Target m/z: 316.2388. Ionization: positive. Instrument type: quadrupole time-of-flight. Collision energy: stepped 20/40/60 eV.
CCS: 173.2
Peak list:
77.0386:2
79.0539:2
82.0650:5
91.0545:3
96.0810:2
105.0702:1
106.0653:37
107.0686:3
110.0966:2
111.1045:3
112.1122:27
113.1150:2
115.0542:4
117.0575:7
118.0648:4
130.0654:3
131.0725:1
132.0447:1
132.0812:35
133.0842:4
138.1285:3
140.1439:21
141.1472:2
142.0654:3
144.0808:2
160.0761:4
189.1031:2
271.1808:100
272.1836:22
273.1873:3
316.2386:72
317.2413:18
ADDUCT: [M+H]+
NEUTRAL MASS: 315.2311
FRAGMENTS: 271.1808 C17H23N2O+, 160.0761 C10H10NO+, 140.1439 C9H18N+, 132.0812 C9H10N+, 117.0575 C8H7N+, 112.1122 C7H14N+, 106.0653 C7H8N+, 82.0650 C5H8N+
FORMULA: C19H29N3O
SMILES: CN(C)CCC1CCN(C2CCc3ccccc3NC2=O)CC1
